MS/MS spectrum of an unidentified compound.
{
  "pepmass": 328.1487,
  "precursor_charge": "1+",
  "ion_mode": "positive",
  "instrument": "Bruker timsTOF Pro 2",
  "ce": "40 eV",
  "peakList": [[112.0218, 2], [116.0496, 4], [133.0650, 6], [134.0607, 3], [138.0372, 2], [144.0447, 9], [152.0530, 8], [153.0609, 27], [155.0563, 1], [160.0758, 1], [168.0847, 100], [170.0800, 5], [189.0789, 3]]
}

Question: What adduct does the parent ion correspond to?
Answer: [M+H]+
Question: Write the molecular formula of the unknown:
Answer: C18H21N3OS
Question: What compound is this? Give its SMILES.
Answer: CC(NC(=O)c1cccc(CC#N)c1)c1nc(C(C)(C)C)cs1
